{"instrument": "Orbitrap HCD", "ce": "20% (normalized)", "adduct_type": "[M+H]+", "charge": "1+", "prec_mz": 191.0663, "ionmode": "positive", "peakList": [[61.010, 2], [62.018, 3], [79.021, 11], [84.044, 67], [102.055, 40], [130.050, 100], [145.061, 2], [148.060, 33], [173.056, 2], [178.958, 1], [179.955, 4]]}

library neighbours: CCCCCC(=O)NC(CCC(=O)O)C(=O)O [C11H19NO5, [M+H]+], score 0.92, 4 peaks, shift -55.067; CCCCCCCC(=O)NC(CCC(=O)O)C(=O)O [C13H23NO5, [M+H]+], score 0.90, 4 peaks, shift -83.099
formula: C6H10N2O5
class: Carboxylic acids and derivatives / Amino acids, peptides, and analogues
name: Carglumic acid
smiles: NC(=O)NC(CCC(=O)O)C(=O)O
reported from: Homo sapiens, Caenorhabditis elegans
